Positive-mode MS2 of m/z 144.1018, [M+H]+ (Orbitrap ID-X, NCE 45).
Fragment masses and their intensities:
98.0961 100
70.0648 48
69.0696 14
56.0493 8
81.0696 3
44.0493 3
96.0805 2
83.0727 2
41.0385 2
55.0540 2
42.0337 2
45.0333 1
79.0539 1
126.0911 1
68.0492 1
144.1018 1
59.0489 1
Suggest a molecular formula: C7H13NO2
Output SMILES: O=C(O)C1(C)CCCNC1
